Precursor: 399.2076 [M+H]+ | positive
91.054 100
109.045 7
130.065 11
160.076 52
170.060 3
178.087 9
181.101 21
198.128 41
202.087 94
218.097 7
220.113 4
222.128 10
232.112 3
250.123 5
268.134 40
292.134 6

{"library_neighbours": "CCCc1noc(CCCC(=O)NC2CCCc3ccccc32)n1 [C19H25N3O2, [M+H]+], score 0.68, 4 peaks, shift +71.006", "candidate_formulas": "C26H26N2O2 (+2.2 ppm), C18H36ClFN2S2 (+2.7 ppm), C13H28ClF5N6 (+4.8 ppm); 42 CHNOPSFCl formulas within 5 ppm", "formula": "C26H26N2O2", "precursor_ion": "C26H27N2O2+", "smiles": "COC(=O)C(Cc1c[nH]c2ccccc12)N(Cc1ccccc1)Cc1ccccc1", "name": "TRPM8 antagonist 2", "instrument": "Orbitrap ID-X", "collision_energy": "NCE 30%"}
